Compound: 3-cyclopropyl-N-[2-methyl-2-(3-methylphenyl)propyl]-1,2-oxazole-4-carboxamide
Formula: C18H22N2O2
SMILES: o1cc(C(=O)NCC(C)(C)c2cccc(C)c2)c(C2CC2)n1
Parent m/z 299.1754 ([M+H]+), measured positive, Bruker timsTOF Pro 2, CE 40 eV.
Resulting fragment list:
68.0138 5 C3H2NO+
77.0395 4 C6H5+
79.0551 4 C6H7+
80.0512 3 C5H6N+
103.0549 4
105.0704 100
108.0450 26 C6H6NO+
119.0862 9 C9H11+
136.0399 10 C7H6NO2+
